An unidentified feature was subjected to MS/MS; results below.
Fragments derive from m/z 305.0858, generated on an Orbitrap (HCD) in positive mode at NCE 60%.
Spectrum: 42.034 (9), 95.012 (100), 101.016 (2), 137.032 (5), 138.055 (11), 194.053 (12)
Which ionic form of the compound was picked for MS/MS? [M+H]+. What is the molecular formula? C11H11F3N4O3. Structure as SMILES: n1(CCNC(=O)c2ccco2)nc(C(F)(F)F)n(C)c1=O.
